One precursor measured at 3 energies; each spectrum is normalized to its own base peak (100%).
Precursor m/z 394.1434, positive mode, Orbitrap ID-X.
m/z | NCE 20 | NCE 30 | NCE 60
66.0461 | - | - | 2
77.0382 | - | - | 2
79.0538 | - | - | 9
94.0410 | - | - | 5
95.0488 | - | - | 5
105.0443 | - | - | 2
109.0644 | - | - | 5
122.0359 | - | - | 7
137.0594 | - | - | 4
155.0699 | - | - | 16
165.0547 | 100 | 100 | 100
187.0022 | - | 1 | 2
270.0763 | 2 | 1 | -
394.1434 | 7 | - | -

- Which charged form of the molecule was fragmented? [M+H]+
- Label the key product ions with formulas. 165.0547 C9H9O3+
- Composition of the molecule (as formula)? C18H23N3O5S
- Output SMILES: C(=O)(c1ccc(OC)c(OC)c1)N1CCC(S(=O)(=O)c2nccn2C)CC1
